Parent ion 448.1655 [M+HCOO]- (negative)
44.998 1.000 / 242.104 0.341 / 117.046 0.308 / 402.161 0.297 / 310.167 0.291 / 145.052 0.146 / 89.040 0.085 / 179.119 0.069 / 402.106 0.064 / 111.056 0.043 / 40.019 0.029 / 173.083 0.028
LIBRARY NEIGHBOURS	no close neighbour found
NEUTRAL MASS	403.1678
CANDIDATE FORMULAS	C17H27FN3O5P (+0.2 ppm), C22H21F4N3 (+0.3 ppm), C19H25N5O3S (-1.3 ppm), C18H29NO7S (+2.0 ppm), C11H24ClF2N9O3 (+3.5 ppm); 56 CHNOPSFCl formulas within 5 ppm
FORMULA	C19H25N5O3S
FRAGMENTS	402.161 C19H24N5O3S-, 310.167 C17H20N5O-, 242.104 C12H12N5O-, 145.052 C7H5N4-
SMILES	CC(C(=O)N1CCS(=O)(=O)C2(CCCCC2)C1)n1nnc(-c2ccccc2)n1
INSTRUMENT	Orbitrap ID-X, MSn scans merged into one pseudo-MS2
COLLISION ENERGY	NCE 15/20/40/60 merged
